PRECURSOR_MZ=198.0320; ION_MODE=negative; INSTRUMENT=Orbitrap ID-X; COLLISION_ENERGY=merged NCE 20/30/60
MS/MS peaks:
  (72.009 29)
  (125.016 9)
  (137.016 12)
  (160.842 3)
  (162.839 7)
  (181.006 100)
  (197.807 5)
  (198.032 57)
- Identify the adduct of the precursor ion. [M-H]-
- Neutral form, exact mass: 199.0400
- What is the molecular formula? C9H10ClNO2
- Interpreted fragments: 181.006 C9H6ClO2-; 137.016 C8H6Cl-; 72.009 C2H2NO2-
- Characteristic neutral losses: H3N (ammonia) to 181.006
- Compound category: Carboxylic acids and derivatives / Amino acids, peptides, and analogues
- Substructures: carboxylic acid; primary amine; benzene ring; aryl chloride
- Which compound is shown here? Fenclonine
- Inferred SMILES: NC(Cc1ccc(Cl)cc1)C(=O)O
